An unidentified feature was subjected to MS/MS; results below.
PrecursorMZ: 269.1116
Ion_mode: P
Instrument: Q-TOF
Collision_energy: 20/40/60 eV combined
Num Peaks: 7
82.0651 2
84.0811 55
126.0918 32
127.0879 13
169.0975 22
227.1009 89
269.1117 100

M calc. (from [M+H]+): 269.1116 - 1.0073 = 268.1043 Da
formula_candidates=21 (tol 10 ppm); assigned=C10H15F3N2O3; error=+3.2 ppm; rdbe=3
So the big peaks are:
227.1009 C8H14F3N2O2+, loss of ketene (C2H2O)
169.0975 C8H13N2O2+, loss of C2H3F3O
127.0879 C6H11N2O+, loss of C4H5F3O2
126.0918 C7H12NO+, loss of C3H4F3NO2
84.0811 C5H10N+, loss of C5H6F3NO3; tetrahydropyridinium (piperidine type)
Assigned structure FC(F)(F)COC(=O)NC1CCN(C(C)=O)CC1; molecular formula C10H15F3N2O3.
